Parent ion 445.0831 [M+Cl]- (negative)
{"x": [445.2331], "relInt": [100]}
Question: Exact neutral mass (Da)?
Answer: 410.1134
Question: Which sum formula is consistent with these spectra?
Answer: C19H23FN2O3S2
Question: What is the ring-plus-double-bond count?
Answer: 9
Question: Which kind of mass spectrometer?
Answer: Orbitrap ID-X
Question: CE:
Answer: 20% (normalized)
